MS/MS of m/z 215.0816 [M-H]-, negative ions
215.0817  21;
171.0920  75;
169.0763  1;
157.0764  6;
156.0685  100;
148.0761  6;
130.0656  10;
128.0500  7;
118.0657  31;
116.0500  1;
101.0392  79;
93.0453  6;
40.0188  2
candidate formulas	C7H13ClN6 (-0.7 ppm), C7H12F4N2O (+1.4 ppm), C9H16ClF3 (-1.8 ppm), C12H12N2O2 (-4.6 ppm)
formula	C12H12N2O2
fragments	171.0920 C11H11N2-, 157.0764 C10H9N2-, 156.0685 C10H8N2-, 128.0500 C9H6N-, 93.0453 C5H5N2-
rdbe	8
smiles	Cc1nn(CC(=O)O)cc1-c1ccccc1
instrument	Orbitrap ID-X
collision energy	merged NCE 20/30/60
